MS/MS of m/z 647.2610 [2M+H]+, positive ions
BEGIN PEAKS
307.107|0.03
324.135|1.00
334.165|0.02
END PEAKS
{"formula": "C18H17N3O3", "fragments": "324.135 C18H18N3O3+; 307.107 C18H15N2O3+", "smiles": "CC(Oc1ccc(C(N)=O)cc1)c1nc(Cc2ccccc2)no1", "instrument": "Bruker timsTOF Pro 2", "collision_energy": "20 eV", "ccs": "241.7"}
